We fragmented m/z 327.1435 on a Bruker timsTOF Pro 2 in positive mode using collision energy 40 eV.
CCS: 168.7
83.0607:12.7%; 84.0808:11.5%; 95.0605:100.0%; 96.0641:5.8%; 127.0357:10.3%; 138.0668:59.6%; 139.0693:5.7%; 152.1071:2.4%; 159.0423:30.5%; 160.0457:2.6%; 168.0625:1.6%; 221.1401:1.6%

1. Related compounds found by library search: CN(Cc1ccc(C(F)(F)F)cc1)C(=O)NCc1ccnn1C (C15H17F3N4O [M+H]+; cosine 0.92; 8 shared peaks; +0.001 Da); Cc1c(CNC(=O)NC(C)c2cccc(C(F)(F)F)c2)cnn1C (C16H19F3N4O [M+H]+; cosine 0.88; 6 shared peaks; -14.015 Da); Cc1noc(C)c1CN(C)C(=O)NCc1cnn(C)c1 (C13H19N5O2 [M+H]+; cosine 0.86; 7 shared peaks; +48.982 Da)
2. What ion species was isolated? [M+H]+
3. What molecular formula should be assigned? C15H17F3N4O
4. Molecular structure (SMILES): CN(Cc1ccc(C(F)(F)F)cc1)C(=O)NCc1cnn(C)c1
